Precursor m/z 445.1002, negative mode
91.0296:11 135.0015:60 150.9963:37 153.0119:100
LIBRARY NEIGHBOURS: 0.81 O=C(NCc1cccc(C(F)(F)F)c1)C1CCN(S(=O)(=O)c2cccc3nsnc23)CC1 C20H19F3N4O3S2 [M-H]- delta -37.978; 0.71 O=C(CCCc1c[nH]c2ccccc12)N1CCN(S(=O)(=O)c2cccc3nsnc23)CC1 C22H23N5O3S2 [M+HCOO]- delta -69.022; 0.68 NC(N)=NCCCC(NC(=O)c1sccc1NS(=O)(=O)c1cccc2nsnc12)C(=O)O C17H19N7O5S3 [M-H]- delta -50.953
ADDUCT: [M-H]-
CANDIDATE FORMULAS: C18H24FN2O6PS (-0.4 ppm), C13H16F6N8OS (+0.6 ppm), C20H22N4O4S2 (-1.7 ppm), C27H20ClFO3 (-2.3 ppm), C10H23ClF3N6O6P (+3.9 ppm); 169 CHNOPSFCl formulas within 5 ppm
FORMULA: C20H22N4O4S2
SMILES: COc1cccc(CNC(=O)C2CCCN(S(=O)(=O)c3cccc4nsnc34)C2)c1
INSTRUMENT: Orbitrap ID-X
COLLISION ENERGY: NCE 60
